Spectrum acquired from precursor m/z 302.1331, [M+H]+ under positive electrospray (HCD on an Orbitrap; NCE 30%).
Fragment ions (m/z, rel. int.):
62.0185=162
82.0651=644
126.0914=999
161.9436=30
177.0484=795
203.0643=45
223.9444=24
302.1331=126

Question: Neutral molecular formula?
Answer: C16H19N3OS
Question: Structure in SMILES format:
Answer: O=C(CCC1CCNC1)Nc1ccc(-c2nccs2)cc1
